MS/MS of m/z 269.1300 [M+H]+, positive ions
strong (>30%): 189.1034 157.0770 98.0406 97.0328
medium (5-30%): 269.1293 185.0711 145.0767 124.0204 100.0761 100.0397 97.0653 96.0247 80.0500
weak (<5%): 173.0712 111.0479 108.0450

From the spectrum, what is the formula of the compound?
C13H17FN2O3
Which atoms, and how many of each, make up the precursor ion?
C13H18FN2O3+
Fragment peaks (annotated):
124.0204 C6H3FNO+, 98.0406 C5H5FN+, 97.0328 C5H4FN+
Predicted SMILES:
COCC1CC(OC)CN1C(=O)c1ccncc1F
Instrument:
Bruker timsTOF Pro 2
CE:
40 eV
CCS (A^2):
160.6
